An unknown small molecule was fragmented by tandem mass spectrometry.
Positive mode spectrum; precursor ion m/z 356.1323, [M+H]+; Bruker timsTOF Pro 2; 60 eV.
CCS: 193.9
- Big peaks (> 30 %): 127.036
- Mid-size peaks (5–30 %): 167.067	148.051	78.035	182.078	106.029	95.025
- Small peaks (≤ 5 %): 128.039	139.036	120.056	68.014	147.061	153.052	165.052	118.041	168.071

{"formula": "C18H15F2N5O", "smiles": "O=C(c1ccc(-n2cncn2)nc1)N1CCC(c2c(F)cccc2F)C1", "name": "5-[3-(2,6-difluorophenyl)pyrrolidine-1-carbonyl]-2-(1H-1,2,4-triazol-1-yl)pyridine"}
